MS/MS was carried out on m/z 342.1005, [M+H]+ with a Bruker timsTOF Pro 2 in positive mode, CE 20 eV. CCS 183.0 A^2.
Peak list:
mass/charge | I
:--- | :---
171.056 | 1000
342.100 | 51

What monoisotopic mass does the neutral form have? 341.0931
Elemental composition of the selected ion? C18H17ClN3O2+
Annotated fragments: 171.056 C10H7N2O+
Annotate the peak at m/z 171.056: C10H7N2O+
Q: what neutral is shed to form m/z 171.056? C8H10ClNO
Write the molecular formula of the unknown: C18H16ClN3O2
Sum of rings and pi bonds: 12
Substructures: amide; methoxy; benzene ring; pyrazole; aryl chloride
Structure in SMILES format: COc1cc(Cl)c(C)cc1NC(=O)c1ccc(-n2cccn2)cc1
